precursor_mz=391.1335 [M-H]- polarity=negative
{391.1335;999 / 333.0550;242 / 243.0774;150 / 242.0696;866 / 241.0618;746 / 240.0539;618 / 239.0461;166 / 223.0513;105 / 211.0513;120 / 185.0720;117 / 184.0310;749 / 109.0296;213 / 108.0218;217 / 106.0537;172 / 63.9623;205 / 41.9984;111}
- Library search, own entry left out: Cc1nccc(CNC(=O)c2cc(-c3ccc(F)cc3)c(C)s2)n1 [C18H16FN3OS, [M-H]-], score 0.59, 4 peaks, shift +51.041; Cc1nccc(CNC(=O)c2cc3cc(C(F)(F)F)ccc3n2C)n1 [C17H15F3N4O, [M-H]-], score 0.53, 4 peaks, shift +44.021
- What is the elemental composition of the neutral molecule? C19H24N2O5S
- Peak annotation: 333.0550 C15H13N2O5S-; 184.0310 C7H8N2O2S-; 63.9623 O2S-
- Degrees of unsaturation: 9
- Enter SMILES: CCCOc1ccc(C(=O)Nc2cccc(NS(C)(=O)=O)c2)cc1OCC
- MS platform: Orbitrap ID-X, MSn scans merged into one pseudo-MS2
- Which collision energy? NCE 20/40/45/60 merged
